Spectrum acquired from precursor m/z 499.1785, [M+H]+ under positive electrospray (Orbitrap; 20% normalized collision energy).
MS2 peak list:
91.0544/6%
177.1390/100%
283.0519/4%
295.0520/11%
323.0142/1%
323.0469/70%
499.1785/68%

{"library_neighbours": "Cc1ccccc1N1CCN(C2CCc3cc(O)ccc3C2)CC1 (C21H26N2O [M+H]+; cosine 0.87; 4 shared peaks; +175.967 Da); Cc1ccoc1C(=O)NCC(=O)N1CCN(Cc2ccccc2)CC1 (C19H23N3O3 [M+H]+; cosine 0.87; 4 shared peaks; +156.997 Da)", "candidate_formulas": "C16H34F3N4O4PS2 (+0.2 ppm), C26H25F3N4OS (+2.2 ppm), C12H29ClF2N10O5S (+2.5 ppm), C20H27FN6O6S (+3.1 ppm); 198 CHNOPSFCl formulas within 5 ppm", "formula": "C26H25F3N4OS", "smiles": "O=C(CSc1nc2c(c(C(F)(F)F)n1)CCc1ccccc1-2)N1CCN(Cc2ccccc2)CC1"}
